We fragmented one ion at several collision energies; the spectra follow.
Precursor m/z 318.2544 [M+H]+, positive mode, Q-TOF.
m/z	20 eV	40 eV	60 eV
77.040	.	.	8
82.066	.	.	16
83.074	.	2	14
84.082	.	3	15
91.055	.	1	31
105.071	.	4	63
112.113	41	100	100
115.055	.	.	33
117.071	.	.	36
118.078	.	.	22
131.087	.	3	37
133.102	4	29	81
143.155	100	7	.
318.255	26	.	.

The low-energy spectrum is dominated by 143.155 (C8H19N2+), the high-energy spectrum by 112.113 (C7H14N+).
Fragments: 143.155 C8H19N2+, 133.102 C10H13+, 131.087 C10H11+, 118.078 C9H10+, 117.071 C9H9+, 115.055 C9H7+, 112.113 C7H14N+, 105.071 C8H9+
Formula: C19H31N3O
Smiles: N(C)(C(=O)NC(C)c1cc(C)ccc1C)C1CCN(C)CC1C
